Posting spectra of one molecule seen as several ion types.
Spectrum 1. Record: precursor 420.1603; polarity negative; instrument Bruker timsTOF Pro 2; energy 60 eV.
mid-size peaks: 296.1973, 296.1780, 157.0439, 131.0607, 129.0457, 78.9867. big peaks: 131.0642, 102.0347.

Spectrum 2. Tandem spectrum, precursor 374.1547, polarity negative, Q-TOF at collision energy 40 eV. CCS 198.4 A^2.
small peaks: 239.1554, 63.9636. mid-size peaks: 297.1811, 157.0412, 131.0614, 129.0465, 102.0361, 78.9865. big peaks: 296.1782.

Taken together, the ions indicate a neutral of 375.1621 from 420.1603 as [M+HCOO]-; 375.1620 from 374.1547 as [M-H]-.
What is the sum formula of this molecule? C19H25N3O3S
For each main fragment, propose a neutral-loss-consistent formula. from the [M-H]- precursor, 296.1782 C18H22N3O-, 157.0412 C9H5N2O-, 131.0614 C8H7N2-, 102.0361 C7H4N-, 78.9865 CH3O2S-
Give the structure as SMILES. CC(NC(=O)CN(c1cccc(C#N)c1)S(C)(=O)=O)C1CC2CCC1C2
